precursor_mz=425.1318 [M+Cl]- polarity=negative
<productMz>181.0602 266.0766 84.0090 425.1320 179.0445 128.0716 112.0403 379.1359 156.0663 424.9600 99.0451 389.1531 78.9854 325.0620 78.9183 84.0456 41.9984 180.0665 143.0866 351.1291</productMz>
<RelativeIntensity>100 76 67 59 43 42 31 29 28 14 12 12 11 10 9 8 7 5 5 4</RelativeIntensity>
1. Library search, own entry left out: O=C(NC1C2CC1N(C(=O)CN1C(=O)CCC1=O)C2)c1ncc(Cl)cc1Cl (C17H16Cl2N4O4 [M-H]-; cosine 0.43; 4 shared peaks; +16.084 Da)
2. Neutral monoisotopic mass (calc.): 390.1604
3. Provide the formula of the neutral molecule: C21H19FN6O
4. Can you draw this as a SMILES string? O=C(CCNc1c(-c2ccc(F)cc2)nc2cnccn12)NCc1ccccn1
5. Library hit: 3-{[2-(4-FLUOROPHENYL)IMIDAZO[1,2-A]PYRAZIN-3-YL]AMINO}-N-[(PYRIDIN-2-YL)METHYL]PROPANAMIDE
6. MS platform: Orbitrap ID-X, MSn scans merged into one pseudo-MS2
7. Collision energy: stepped or merged NCE 15/20/40/60
